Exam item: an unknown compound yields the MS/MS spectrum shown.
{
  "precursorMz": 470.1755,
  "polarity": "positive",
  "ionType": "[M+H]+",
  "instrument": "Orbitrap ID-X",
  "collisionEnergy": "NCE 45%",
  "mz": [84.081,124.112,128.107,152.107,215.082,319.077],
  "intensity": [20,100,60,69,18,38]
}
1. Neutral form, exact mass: 469.1681
2. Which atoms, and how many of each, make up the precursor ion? C24H26ClFN5O2+
3. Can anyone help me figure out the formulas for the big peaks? 319.077 C15H13ClFN4O+, 152.107 C9H14NO+, 124.112 C8H14N+
4. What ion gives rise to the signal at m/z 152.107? C9H14NO+
5. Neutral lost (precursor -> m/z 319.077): C9H13NO
6. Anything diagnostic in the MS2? 84.081 = tetrahydropyridinium (piperidine type)
7. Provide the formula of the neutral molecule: C24H25ClFN5O2
8. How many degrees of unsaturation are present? 14
9. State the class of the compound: Organoheterocyclic compounds > Diazanaphthalenes > Benzodiazines
10. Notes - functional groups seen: amide, methoxy, tertiary amine, aniline nitrogen, benzene ring, piperidine, pyrimidine
11. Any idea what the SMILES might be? COc1cc2ncnc(Nc3ccc(F)c(Cl)c3)c2cc1NC(=O)C=CCN1CCCCC1
12. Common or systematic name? Dacomitinib
